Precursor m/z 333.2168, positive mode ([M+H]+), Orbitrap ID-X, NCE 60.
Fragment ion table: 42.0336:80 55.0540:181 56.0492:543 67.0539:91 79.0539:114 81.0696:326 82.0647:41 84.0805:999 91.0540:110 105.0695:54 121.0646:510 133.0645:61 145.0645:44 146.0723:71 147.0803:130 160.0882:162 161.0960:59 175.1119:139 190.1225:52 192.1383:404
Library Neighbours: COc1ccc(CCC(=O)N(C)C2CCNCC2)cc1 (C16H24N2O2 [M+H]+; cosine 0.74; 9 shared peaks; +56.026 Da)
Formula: C19H28N2O3
Fragments: 121.0646 C8H9O+; 84.0805 C5H10N+; 56.0492 C3H6N+
Smiles: COc1cccc(C2CCN(C(=O)NC3CCC(O)CC3)CC2)c1
